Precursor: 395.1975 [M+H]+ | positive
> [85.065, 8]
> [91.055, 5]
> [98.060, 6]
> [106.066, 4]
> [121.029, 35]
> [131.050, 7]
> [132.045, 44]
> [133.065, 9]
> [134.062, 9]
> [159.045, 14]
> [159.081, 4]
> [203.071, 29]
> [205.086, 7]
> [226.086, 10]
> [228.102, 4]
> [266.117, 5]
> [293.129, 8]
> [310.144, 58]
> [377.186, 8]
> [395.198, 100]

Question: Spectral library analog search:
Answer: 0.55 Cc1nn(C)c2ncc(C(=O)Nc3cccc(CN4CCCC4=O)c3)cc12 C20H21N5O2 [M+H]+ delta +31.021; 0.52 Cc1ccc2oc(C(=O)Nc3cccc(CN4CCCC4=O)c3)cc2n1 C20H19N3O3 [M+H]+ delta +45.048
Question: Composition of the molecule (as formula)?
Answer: C23H26N2O4
Question: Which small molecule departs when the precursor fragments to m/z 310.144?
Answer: C4H7NO
Question: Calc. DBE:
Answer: 12
Question: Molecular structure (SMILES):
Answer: O=C(Nc1cccc(CN2CCCC2=O)c1)c1ccc(OCC2CCCO2)cc1
Question: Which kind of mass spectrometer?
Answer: Bruker timsTOF Pro 2
Question: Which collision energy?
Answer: stepped 20/40/60 eV
Question: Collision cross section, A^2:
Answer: 204.5
